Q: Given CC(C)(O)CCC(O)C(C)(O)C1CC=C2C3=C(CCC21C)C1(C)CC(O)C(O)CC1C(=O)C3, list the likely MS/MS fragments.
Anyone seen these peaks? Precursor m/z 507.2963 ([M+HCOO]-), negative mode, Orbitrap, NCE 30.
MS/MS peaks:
44.9976:1.00
159.1017:0.37
275.1280:0.03
291.1234:0.04
301.1796:0.30
461.2903:0.43
